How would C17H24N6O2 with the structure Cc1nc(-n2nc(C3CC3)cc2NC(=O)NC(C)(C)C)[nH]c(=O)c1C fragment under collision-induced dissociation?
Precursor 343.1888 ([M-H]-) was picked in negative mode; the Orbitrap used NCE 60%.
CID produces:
MAJOR (above 30% of base peak): m/z 138.067; 148.051 [C7H6N3O-]
MODERATE (5-30%): m/z 137.059; 150.067 [C7H8N3O-]; 203.094 [C10H11N4O-]; 217.109 [C11H13N4O-]; 244.120 [C12H14N5O-]; 270.100 [C13H12N5O2-]
MINOR (below 5%): m/z 41.014 [CHN2-]; 41.998 [CNO-]; 123.056 [C6H7N2O-]; 187.062 [C9H7N4O-]; 189.103; 199.087
